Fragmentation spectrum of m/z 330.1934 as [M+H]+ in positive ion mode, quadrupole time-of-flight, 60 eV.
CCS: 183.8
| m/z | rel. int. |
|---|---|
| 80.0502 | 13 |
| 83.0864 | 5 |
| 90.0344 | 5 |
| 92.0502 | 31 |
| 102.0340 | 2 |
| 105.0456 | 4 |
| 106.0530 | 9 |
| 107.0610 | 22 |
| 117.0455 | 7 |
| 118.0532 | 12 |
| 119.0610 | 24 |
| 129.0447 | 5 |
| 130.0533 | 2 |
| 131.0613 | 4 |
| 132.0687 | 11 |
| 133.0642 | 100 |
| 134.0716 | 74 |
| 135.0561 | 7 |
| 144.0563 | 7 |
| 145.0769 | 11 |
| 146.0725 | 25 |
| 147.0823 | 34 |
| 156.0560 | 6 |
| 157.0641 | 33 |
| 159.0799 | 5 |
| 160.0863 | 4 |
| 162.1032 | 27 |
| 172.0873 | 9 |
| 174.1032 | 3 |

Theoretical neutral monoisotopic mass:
329.1852
Deduce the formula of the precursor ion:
C17H24N5O2+
Can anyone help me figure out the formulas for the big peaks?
156.0560 C9H6N3+; 144.0563 C8H6N3+; 92.0502 C6H6N+; 83.0864 C6H11+; 80.0502 C5H6N+
What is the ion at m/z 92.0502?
C6H6N+
Proposed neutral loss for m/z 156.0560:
C8H18N2O2
Which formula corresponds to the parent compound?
C17H23N5O2
Calculate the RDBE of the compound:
9
Which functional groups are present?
amide, benzene ring
In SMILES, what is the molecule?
CCc1nnnn1-c1ccccc1NC(=O)COC1CCCCC1
